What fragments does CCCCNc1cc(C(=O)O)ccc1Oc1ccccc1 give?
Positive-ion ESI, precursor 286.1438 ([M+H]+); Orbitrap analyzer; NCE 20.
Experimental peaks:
57.070	4
91.054	2
93.057	4
137.047	12
186.091	8
212.070	11
230.081	47
286.144	100
